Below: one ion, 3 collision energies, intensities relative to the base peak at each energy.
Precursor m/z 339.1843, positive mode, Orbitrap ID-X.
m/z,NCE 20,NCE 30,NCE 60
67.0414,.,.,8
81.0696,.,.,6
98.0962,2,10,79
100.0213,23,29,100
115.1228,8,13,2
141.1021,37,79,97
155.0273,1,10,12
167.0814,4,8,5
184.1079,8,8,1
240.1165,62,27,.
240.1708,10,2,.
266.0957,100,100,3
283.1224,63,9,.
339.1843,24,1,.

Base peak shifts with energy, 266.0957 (C12H16N3O2S+) first, then 100.0213 (C4H6NS+) at the top of the ramp.
1. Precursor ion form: [M+H]+
2. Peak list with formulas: 283.1224 C12H19N4O2S+, 266.0957 C12H16N3O2S+, 240.1165 C11H18N3OS+, 155.0273 C6H7N2OS+, 141.1021 C7H13N2O+, 115.1228 C6H15N2+, 100.0213 C4H6NS+, 98.0962 C6H12N+
3. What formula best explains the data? C16H26N4O2S
4. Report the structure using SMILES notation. CC(C)(C)NC(=O)N1CCC(CNC(=O)Nc2cccs2)CC1
